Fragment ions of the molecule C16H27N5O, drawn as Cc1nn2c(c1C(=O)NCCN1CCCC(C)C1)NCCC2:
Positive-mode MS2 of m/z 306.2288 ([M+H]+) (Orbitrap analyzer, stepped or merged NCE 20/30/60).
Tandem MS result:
55.054 22 C4H7+
99.055 39 C4H7N2O+
110.071 22 C5H8N3+
126.128 58 C8H16N+
135.067 71 C6H7N4+
136.051 170 C6H6N3O+
138.103 208 C7H12N3+
143.154 37 C8H19N2+
163.098 382 C8H11N4+
164.082 999 C8H10N3O+
169.134 260 C9H17N2O+
207.124 901 C10H15N4O+
306.229 553 C16H28N5O+
